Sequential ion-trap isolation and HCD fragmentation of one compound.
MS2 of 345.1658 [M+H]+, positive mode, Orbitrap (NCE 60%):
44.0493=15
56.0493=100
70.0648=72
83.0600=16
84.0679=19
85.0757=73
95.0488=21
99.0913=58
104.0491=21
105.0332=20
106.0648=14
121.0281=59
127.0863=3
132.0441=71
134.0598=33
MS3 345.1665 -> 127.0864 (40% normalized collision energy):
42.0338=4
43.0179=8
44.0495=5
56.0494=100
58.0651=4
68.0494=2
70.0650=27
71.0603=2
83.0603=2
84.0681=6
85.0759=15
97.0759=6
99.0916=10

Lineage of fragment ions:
C16H21N6O3+ -(C10H10N4O2)-> C6H11N2O+
Question: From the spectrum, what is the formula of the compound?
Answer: C16H20N6O3
Question: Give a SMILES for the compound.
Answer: c1cccc2nnn(CC(=O)N3CCN(C(=O)NCC)CC3)c(=O)c12
